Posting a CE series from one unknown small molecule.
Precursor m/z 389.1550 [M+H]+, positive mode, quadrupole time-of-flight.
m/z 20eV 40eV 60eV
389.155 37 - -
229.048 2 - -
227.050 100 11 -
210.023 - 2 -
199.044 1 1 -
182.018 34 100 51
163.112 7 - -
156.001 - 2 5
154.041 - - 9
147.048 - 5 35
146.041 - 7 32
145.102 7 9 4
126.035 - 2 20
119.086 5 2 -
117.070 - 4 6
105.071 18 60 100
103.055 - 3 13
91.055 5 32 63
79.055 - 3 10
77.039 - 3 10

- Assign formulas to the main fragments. 227.050 C9H9ClFN4+
- Write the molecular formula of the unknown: C20H22ClFN4O
- Translate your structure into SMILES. N(Cc1cn(-c2ccc(F)c(Cl)c2)nn1)C(c1ccccc1)C(C)(C)CO
